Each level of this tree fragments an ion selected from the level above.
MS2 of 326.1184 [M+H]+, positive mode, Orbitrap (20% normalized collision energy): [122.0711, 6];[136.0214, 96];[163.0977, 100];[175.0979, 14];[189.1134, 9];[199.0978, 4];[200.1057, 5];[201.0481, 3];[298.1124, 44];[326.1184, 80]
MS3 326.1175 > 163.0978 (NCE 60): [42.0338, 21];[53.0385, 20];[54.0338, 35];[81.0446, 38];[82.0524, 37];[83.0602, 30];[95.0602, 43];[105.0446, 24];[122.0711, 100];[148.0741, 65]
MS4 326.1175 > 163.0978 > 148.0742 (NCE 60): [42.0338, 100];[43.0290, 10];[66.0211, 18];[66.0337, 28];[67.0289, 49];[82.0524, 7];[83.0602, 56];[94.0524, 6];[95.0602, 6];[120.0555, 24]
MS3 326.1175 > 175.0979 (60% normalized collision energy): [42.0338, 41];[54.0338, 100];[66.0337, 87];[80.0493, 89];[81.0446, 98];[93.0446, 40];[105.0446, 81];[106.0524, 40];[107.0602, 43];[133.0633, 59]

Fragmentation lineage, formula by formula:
C15H16N7S+ -(C7H5N3S)-> C8H11N4+ -(CH3)-> C7H8N4+
C15H16N7S+ -(C6H5N3S)-> C9H11N4+
Which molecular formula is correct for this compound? C15H15N7S
In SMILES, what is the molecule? Cc1cc(NCc2cn(-c3cccs3)nn2)n2nc(C)cc2n1
